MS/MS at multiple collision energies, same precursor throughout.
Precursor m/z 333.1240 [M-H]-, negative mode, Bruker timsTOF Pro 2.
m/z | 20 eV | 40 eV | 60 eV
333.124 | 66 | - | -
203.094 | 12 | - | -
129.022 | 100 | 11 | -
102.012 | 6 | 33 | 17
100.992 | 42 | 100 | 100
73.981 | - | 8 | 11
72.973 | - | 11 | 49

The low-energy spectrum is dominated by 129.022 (C5H6ClN2-), the high-energy spectrum by 100.992 (C3H2ClN2-).
Proposed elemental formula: C15H19ClN6O. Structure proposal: n1ncccc1N1CCCC(NC(=O)c2c(Cl)cnn2CC)C1.
